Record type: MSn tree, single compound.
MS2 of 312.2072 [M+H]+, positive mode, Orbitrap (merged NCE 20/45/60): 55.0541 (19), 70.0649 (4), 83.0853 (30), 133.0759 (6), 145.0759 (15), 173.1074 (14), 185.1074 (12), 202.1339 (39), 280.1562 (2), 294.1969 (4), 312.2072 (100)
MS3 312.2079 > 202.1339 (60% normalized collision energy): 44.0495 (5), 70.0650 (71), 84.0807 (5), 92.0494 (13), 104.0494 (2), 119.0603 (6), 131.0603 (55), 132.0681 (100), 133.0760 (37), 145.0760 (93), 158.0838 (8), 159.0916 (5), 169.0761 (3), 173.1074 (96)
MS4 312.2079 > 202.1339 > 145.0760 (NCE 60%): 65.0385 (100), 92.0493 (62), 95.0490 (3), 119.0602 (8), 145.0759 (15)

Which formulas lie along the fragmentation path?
C19H26N3O+ -(C7H10O)-> C12H16N3+ -(C3H7N)-> C9H9N2+
{"formula": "C19H25N3O", "smiles": "O=C(C1CCCCC1)N1CCCC(c2nc3ccccc3[nH]2)C1"}
